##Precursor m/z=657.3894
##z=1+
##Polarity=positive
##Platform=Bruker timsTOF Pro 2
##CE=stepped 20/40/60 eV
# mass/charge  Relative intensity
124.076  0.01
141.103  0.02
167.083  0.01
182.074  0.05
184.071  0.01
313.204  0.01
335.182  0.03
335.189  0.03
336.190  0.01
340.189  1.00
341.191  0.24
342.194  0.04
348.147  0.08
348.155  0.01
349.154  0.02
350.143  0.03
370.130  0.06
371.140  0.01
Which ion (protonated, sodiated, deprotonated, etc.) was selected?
[2M+Na]+
Anyone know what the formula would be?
C19H27NO3
Major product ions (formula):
340.189 C19H27NNaO3+, 182.074 C13H10O+
Suggested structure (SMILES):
C1(O)(C(=O)NCC2(c3cccc(C)c3)CCCC2)CCOCC1
